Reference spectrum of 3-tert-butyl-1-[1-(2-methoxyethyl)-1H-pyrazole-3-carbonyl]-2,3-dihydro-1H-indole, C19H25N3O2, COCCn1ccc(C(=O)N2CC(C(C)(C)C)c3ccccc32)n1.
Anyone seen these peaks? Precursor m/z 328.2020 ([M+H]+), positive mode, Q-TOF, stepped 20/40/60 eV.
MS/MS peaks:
**s [30-100%]** 153.067,328.203
**m [5-30%]** 95.025
Ion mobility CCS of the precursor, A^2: 179.6
